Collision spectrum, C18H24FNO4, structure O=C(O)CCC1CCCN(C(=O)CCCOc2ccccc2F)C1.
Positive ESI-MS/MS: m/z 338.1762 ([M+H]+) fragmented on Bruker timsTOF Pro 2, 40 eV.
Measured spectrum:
mz,intensity
226.1443,999
140.1079,389
96.0815,261
138.0921,118
95.0867,98
158.1183,91
86.0613,49
123.0811,44
81.0706,40
166.0876,31
125.0402,31
